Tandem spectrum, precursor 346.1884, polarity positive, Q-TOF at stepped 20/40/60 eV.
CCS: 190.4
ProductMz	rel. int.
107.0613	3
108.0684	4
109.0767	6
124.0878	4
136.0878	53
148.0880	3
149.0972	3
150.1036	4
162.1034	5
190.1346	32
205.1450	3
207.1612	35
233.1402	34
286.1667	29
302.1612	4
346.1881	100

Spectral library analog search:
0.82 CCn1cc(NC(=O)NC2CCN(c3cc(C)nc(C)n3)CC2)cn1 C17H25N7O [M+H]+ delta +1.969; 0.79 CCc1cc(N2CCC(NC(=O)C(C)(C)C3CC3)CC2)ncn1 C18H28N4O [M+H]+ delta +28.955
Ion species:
[M+H]+
Enter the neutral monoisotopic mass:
345.1801
Possible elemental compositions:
C16H28ClN3O3 (-2.3 ppm), C17H23N5O3 (+3.0 ppm), C9H28ClN9OS (-4.3 ppm), C12H29FN3O5P (-5.1 ppm); 36 CHNOPSFCl formulas within 10 ppm
Which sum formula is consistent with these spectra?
C17H23N5O3
Write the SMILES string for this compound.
COCc1nocc1C(=O)NC1CCN(c2cc(C)nc(C)n2)CC1
